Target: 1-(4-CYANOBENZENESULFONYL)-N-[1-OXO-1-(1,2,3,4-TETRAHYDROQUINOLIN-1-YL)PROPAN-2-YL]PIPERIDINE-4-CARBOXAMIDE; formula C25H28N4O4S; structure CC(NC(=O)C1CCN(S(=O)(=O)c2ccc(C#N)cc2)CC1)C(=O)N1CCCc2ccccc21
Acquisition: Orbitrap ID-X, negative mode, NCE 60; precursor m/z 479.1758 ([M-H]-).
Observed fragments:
abundant: m/z 64.9698 [HO2S-], 102.0344 [C7H4N-], 117.0454, 118.0293 [C7H4NO-], 132.0812 [C9H10N-], 165.9961 [C7H4NO2S-], 181.0068 [C7H5N2O2S-], 185.1076
less abundant: m/z 63.9620 [O2S-], 67.0297 [C3H3N2-], 83.0610 [C4H7N2-], 107.0608 [C6H7N2-], 130.0655 [C9H8N-], 210.1032
